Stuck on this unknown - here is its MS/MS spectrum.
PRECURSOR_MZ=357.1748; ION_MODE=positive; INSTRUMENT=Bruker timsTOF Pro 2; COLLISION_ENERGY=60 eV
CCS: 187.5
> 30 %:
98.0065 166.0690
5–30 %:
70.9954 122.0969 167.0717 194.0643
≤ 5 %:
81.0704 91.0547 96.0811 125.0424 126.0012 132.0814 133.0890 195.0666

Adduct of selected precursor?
[M+H]+
Best-fit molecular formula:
C19H24N4OS
Canonical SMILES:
Cc1nc(C2CCCC2)sc1C(=O)N1CCN(c2ccccn2)CC1
